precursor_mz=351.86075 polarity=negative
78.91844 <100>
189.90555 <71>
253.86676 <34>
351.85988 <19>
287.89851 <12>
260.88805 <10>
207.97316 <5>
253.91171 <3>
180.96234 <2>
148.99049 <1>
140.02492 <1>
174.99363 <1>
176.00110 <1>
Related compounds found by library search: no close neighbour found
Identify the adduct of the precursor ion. [M-H]-
Composition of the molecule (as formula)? C8H5BrClN3O2S2
For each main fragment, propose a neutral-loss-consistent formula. 253.86676 C5H2BrClNO2S-, 189.90555 C5H2BrClN-, 78.91844 Br-
Structure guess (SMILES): O=S(=O)(Nc1nccs1)c1cnc(Cl)c(Br)c1
Which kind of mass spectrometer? Orbitrap ID-X, MSn scans merged into one pseudo-MS2
Which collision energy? merged NCE 20/30/40/60
